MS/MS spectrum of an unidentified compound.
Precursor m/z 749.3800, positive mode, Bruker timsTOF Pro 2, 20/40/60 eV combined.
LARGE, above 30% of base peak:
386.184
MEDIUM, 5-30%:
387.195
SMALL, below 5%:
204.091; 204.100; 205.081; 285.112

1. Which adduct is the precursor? [2M+Na]+
2. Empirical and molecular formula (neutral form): C19H26FN3O3
3. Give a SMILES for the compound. O=C(O)CC1(CC(=O)NC2CCN(c3ncccc3F)C2)CCCCC1
